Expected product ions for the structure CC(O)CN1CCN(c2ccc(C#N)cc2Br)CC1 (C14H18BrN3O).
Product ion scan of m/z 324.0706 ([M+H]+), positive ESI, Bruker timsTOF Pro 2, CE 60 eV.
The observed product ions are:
100.0190   11
101.0267   6
116.0500   18
117.0583   12
129.0451   11
142.0530   13
143.0613   100
155.0617   21
156.0573   6
179.9448   48
193.9619   5
206.9557   54
207.9527   38
222.9872   12
247.9830   9
